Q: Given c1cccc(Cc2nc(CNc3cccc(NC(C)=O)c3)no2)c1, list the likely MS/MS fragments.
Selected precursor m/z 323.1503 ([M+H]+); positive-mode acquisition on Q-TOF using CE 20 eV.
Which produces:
mz_array = [160.088, 163.098, 164.083, 187.098, 188.082, 205.108, 206.089, 281.140, 323.150];
intensity_array = [7, 6, 5, 29, 18, 100, 4, 31, 52];
Ion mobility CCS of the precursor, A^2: 177.6
